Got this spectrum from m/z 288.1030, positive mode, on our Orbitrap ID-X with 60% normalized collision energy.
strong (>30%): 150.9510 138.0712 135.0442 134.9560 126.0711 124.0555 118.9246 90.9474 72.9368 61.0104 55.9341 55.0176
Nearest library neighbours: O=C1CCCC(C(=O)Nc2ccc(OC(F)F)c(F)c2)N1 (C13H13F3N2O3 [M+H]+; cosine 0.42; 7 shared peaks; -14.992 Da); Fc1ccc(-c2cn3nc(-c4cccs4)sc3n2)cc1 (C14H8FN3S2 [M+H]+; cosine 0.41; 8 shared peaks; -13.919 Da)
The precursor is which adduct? [M+H]+
Formula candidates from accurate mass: C16H14FNO3 (-0.2 ppm), C14H16F3NS (+0.6 ppm), C12H13N7S (+1.4 ppm), C9H14FN7OS (-2.6 ppm); 20 CHNOPSFCl formulas within 5 ppm
Which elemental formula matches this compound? C16H14FNO3
Interpreted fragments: 135.0442 C8H7O2+, 126.0711 C7H9FN+, 55.0176 C3H3O+
The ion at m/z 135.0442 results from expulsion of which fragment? C8H8FNO
Rings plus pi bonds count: 10
Enter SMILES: CN(C(=O)C1COc2ccccc2O1)c1ccc(F)cc1
